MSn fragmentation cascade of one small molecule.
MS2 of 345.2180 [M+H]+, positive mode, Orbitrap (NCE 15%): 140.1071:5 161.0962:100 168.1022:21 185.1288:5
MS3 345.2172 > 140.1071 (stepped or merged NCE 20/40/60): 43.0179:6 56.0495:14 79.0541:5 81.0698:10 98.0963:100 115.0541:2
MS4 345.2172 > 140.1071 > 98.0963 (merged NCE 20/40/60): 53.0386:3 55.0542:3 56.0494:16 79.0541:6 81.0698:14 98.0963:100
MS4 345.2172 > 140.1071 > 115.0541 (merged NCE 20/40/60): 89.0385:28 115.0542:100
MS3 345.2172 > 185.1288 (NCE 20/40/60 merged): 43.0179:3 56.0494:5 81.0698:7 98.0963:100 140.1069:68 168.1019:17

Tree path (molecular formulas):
C20H29N2O3+ -(C12H15NO2)-> C8H14NO+ -(C2H2O)-> C6H12N+
C20H29N2O3+ -(C11H12O)-> C9H17N2O2+
Question: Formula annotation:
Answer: C20H28N2O3
Question: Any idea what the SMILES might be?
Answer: CCc1cccc2c1OCCC2NC(=O)C1(NC(C)=O)CCCCC1
